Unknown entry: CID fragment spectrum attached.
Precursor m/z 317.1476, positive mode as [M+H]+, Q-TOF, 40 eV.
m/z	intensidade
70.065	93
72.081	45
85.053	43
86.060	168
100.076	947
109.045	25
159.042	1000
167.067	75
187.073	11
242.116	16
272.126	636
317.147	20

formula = C15H19F3N2O2
groups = amide; tertiary amine; benzene ring; morpholine; trifluoromethyl
smiles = NC(=O)C1CN(CCCc2ccc(C(F)(F)F)cc2)CCO1
